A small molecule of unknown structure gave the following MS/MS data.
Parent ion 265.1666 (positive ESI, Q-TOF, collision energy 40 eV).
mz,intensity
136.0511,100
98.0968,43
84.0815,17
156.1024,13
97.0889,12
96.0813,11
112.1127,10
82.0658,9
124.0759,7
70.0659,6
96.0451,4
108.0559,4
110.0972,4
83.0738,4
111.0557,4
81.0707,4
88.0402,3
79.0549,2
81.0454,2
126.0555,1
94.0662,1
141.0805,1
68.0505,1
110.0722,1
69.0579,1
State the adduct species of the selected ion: [M+H]+
Identify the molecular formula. C13H20N4O2
Groups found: methoxy; urea; piperidine
Elucidated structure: COC1(C)CCCN(C(=O)Nc2ccnnc2C)C1
